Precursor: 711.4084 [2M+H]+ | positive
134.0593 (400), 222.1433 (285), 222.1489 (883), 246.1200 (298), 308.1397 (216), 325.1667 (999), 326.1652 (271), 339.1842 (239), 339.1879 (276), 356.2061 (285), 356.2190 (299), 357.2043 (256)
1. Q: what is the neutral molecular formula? C19H25N5O2
2. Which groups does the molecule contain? amide, lactam, secondary amine, benzene ring, pyrazole
3. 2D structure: Cc1nn(C)c(C)c1C1C(NCc2cccc(C(N)=O)c2)CC(=O)N1C
4. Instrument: Bruker timsTOF Pro 2
5. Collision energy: 60 eV
6. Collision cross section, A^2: 267.7
